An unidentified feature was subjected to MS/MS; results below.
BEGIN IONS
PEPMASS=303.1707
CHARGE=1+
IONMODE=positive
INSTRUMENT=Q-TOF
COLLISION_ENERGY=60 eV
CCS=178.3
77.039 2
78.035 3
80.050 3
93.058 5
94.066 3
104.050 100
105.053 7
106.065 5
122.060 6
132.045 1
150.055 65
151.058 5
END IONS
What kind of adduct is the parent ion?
[M+H]+
Exact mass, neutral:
302.1630
Assign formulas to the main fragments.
150.055 C8H8NO2+, 122.060 C7H8NO+, 106.065 C7H8N+, 104.050 C7H6N+, 94.066 C6H8N+, 93.058 C6H7N+, 80.050 C5H6N+
Q: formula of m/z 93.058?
C6H7N+
Assigned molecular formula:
C17H22N2O3
Ring/double-bond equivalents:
8
Structure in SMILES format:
CCOC(=O)C(Cc1ccncc1)NC(=O)C1CC=CCC1
